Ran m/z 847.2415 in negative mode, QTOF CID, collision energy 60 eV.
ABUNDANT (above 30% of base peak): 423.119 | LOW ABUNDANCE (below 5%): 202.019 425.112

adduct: [2M-H]-
neutral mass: 424.1239
formula: C18H24N4O4S2
